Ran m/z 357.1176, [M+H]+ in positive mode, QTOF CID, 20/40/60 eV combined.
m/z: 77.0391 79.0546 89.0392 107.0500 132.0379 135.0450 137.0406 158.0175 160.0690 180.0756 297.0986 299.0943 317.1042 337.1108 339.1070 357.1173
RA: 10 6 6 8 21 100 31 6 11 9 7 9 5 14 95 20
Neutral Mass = 356.1096
Precursor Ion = C15H16F3N4O3+
Fragments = 339.1070 C15H14F3N4O2+, 337.1108 C15H15F2N4O3+, 299.0943 C15H12FN4O2+, 297.0986 C15H13N4O3+, 77.0391 C6H5+
Diagnostic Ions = 77.0391 = phenyl
Formula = C15H15F3N4O3
Smiles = CCn1ncc(NC(=O)NCc2cccc(C(=O)O)c2)c1C(F)(F)F
